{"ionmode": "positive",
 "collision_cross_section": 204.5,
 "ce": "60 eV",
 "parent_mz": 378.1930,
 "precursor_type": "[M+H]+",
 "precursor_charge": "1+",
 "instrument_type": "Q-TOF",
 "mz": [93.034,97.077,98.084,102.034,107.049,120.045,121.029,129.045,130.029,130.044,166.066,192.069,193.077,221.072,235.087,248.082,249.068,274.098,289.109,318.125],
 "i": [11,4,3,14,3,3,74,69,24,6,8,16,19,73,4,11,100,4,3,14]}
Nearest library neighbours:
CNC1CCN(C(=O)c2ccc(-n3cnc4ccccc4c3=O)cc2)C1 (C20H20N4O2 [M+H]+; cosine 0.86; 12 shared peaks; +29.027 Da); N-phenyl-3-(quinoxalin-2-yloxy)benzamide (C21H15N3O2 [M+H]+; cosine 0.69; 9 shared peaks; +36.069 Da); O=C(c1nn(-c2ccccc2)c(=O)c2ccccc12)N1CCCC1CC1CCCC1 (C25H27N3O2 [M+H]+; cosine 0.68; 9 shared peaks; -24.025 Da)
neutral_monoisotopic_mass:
377.1852
Formula:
C21H23N5O2
Annotate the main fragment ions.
249.068 C15H9N2O2+; 221.072 C14H9N2O+; 193.077 C13H9N2+; 130.029 C8H4NO+; 129.045 C8H5N2+
Substructure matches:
amide, primary amine, tertiary amine, benzene ring, piperazine, pyrimidine
Give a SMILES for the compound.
CN1CCN(C(=O)c2ccc(-n3cnc4ccccc4c3=O)cc2)C(CN)C1
